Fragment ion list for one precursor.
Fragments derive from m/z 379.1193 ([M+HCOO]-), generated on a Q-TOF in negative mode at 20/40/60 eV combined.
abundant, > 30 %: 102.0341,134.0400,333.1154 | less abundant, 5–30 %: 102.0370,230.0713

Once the [M+HCOO]- adduct is accounted for, M = 379.1193 - 44.9982 = 334.1211 Da.
Mass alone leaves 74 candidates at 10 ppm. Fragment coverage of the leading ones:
C12H12F2N10 -1.0 ppm, 100%
C14H15F5N4 -1.8 ppm, 100%
C19H15FN4O -5.7 ppm, 100%
Tie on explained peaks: C19H15FN4O vs C12H12F2N10. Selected C19H15FN4O at -5.7 ppm, RDBE 14.
My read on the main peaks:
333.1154 C19H14FN4O-, loss of formic acid from the adduct (CH2O2)
102.0341 C7H4N-, loss of C13H12FN3O3
Fragment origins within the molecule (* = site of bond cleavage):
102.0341 *c1ccc(C#N)cc1
The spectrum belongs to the C19H15FN4O compound N#Cc1ccc(C(=O)NCCc2ccn(-c3ccc(F)cc3)n2)cc1.
